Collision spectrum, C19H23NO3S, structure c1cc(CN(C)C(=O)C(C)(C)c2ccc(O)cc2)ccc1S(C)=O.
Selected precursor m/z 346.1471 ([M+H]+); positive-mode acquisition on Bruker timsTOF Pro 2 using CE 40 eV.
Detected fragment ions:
> pk 107.0496 100
> pk 138.0137 51 = C7H6OS+
> pk 135.0808 32 = C9H11O+
> pk 153.0373 28 = C8H9OS+
> pk 209.0882 7 = C11H15NOS+
> pk 272.0868 4
> pk 121.0657 4 = C8H9O+
> pk 90.0469 3 = C7H6+
> pk 287.1108 3
> pk 123.0690 3
> pk 105.0699 3 = C8H9+
> pk 193.1095 3 = C11H15NO2+
